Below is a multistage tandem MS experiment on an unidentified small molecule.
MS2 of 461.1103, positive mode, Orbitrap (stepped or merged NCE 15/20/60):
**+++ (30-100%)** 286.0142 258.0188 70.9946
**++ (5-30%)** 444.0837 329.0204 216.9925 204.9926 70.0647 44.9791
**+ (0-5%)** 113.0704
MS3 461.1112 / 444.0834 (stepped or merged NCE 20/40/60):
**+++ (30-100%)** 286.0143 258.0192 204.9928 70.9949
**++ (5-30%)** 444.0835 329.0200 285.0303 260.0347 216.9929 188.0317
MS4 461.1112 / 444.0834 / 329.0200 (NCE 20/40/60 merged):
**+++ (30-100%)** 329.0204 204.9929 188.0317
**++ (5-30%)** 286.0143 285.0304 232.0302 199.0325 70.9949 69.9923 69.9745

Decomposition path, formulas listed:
C18H20F3N4O5S+, minus H3N gives C18H17F3N3O5S+, minus C5H9NO2 gives C13H8F3N2O3S+
Adduct: [M+H]+
Formula: C18H19F3N4O5S
Smiles: C(CNC(N)=O)CC(NC(=O)c1sc(-c2ccc(OC(F)(F)F)cc2)nc1C)C(=O)O
